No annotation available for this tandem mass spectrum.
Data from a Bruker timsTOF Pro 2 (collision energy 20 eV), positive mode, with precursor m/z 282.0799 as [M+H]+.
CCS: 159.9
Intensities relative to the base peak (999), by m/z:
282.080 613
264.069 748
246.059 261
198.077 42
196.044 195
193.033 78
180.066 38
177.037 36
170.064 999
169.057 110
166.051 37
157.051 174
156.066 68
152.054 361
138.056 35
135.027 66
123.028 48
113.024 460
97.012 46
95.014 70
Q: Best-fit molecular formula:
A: C13H15NO4S
Q: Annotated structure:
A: O=C(O)C1(C(=O)N2CCOC(c3cccs3)C2)CC1
